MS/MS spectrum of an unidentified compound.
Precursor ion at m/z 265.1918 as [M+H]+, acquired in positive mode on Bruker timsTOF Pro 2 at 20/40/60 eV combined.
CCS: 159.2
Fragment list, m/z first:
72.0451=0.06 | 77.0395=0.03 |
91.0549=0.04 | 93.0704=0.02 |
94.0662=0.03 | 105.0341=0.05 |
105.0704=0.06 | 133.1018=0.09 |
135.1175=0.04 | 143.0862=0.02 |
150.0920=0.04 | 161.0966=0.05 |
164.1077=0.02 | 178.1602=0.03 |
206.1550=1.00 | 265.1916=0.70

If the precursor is [M+H]+, then M = 265.1918 - 1.0073 = 264.1845 Da.
Searched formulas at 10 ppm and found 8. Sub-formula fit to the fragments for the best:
C12H25FN2O3 -1.5 ppm, 4%
C15H24N2O2 +2.8 ppm, 95%
C10H25ClN6 +6.1 ppm, 66%
C8H21FN8O +8.7 ppm, 85%
Of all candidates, C15H24N2O2 explains the product ions best (+2.8 ppm, RDBE 5).
The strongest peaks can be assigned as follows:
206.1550 C13H20NO+, loss of C2H5NO
178.1602 C12H20N+, loss of C3H5NO2
161.0966 C11H13O+, loss of C4H12N2O
150.0920 C9H12NO+, loss of C6H13NO
135.1175 C10H15+, loss of C5H10N2O2
133.1018 C10H13+, loss of C5H12N2O2
94.0662 C6H8N+, loss of C9H17NO2
72.0451 C3H6NO+, loss of C12H19NO
Result: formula C15H24N2O2, SMILES CC(=O)NC12CC3CC(C1)CC(C(=O)N(C)C)(C3)C2
